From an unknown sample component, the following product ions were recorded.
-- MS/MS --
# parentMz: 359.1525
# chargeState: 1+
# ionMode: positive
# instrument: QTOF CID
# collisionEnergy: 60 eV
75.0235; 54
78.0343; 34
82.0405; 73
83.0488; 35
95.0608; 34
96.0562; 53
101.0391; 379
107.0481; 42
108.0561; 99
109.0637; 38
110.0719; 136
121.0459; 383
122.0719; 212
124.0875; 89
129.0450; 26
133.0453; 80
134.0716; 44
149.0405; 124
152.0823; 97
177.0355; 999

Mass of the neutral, [M+H]+ basis: 359.1525 - 1.0073 = 358.1452 Da
Of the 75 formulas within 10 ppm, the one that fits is C18H19FN4O3 (+3.1 ppm, RDBE 11).
Working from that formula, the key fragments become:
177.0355 C10H6FO2+, loss of C8H14N4O
152.0823 C7H10N3O+, loss of C11H10FNO2
149.0405 C9H6FO+, loss of C9H14N4O2
133.0453 C9H6F+, loss of C9H14N4O3
121.0459 C8H6F+, loss of C10H14N4O3
108.0561 C5H6N3+, loss of C13H14FNO3
101.0391 C8H5+, loss of C10H15FN4O3
Structural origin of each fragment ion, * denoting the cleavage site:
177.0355 *C(=O)c1oc2c(F)cccc2c1C
152.0823 *CC1OCCC1c1ncn[nH]1
149.0405 *c1oc2c(F)cccc2c1C
108.0561 *CCC(*)c1ncn[nH]1
In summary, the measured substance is Cc1c(C(=O)N(C)CC2OCCC2c2ncn[nH]2)oc2c(F)cccc12, of composition C18H19FN4O3.
Be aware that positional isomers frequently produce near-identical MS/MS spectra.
